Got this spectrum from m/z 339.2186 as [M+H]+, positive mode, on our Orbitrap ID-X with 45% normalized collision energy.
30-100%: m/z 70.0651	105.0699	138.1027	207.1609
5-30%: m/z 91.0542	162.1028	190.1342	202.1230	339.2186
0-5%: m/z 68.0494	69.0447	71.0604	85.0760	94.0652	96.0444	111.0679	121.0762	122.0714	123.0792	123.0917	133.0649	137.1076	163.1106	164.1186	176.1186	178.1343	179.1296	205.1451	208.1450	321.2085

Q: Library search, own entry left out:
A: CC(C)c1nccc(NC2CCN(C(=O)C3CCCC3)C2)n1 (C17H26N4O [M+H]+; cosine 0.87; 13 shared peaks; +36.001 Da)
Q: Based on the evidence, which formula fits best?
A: C20H26N4O
Q: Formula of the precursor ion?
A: C20H27N4O+
Q: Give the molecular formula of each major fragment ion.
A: 207.1609 C11H19N4+, 202.1230 C13H16NO+, 190.1342 C11H16N3+, 162.1028 C9H12N3+, 138.1027 C7H12N3+, 105.0699 C8H9+, 91.0542 C7H7+, 70.0651 C4H8N+
Q: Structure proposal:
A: CC(C)c1nccc(NC2CCN(C(=O)CCc3ccccc3)C2)n1
